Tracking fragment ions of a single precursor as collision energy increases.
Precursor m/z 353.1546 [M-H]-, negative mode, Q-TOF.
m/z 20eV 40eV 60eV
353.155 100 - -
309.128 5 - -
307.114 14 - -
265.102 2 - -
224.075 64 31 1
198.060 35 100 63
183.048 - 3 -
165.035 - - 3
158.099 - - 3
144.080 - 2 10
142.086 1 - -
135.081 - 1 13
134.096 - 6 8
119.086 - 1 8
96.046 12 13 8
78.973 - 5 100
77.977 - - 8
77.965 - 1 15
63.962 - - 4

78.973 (HNO2S-) becomes the base peak at high energy, while 353.155 (C17H25N2O4S-) holds that role at low energy.
Fragments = 307.114 C15H19N2O3S-, 224.075 C11H14NO2S-, 198.060 C9H12NO2S-, 96.046 C5H6NO-, 78.973 HNO2S-, 77.965 NO2S-
Formula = C17H26N2O4S
Smiles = CCOC1CC1NC(=O)CCNS(=O)(=O)c1c(C)cc(C)cc1C
